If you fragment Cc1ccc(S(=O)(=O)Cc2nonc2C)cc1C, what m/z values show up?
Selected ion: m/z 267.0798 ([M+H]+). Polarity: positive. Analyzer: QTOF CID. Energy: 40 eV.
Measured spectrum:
77.0395,14%;79.0552,15%;91.0550,28%;
103.0548,19%;105.0705,100%;119.0867,21%;
125.0423,8%;153.0379,24%
